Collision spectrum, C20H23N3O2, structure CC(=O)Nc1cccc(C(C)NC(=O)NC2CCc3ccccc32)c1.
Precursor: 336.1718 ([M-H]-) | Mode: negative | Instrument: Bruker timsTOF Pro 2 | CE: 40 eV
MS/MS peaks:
118.067/0.22 130.065/0.10 134.061/0.31 135.093/0.60
160.077/0.80 161.071/0.09 161.084/0.04 177.103/1.00
CCS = 181.8
